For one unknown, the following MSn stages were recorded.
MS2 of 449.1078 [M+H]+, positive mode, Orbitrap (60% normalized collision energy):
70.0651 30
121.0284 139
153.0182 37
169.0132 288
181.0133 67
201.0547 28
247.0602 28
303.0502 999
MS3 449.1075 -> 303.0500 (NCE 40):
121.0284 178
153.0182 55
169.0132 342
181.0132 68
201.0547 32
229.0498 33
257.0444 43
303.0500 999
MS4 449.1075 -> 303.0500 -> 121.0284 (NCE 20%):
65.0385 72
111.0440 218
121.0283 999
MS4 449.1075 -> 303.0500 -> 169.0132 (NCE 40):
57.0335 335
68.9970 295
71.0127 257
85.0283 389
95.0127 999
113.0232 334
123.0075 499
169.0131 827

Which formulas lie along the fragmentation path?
C21H21O11+ -(C6H10O4)-> C15H11O7+
FORMULA	C21H20O11
CLASS	Flavonoid glycosides
SMILES	c1(-c2oc3c(O)c(OC4OC(C)C(O)C(O)C4O)cc(O)c3c(=O)c2O)ccc(O)cc1
NAME	Rhodionin
MAIN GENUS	Rhodiola
